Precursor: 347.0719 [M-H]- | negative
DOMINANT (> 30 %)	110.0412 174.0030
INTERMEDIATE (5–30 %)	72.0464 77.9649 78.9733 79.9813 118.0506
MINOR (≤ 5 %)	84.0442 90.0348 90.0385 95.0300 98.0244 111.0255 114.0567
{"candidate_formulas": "C13H17FN2O6S (+0.1 ppm), C18H18Cl2N2O (-1.3 ppm), C10H14F5N4O2P (+5.0 ppm); 111 CHNOPSFCl formulas within 10 ppm", "formula": "C13H17FN2O6S", "fragments": "174.0030 C6H5FNO2S-; 118.0506 C4H8NO3-; 79.9813 H2NO2S-; 78.9733 HNO2S-; 72.0464 C3H6NO-", "smiles": "CC(O)(CNC(=O)CCNS(=O)(=O)c1ccc(F)cc1)C(=O)O", "instrument": "Bruker timsTOF Pro 2", "collision_energy": "60 eV", "ccs": "169.6"}
